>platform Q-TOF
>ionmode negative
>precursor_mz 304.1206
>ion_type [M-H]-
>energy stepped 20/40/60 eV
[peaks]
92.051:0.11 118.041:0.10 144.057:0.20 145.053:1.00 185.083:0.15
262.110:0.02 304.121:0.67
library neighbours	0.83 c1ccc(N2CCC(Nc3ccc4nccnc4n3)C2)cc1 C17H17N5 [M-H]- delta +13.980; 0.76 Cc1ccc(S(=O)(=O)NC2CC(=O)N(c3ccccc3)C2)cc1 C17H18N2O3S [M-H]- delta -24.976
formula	C17H15N5O
fragments	185.083 C10H9N4-, 145.053 C7H5N4-, 144.057 C8H6N3-
smiles	c1cnc2ccc(NC3CC(=O)N(c4ccccc4)C3)nc2n1
name	1-phenyl-4-({pyrido[2,3-b]pyrazin-6-yl}amino)pyrrolidin-2-one
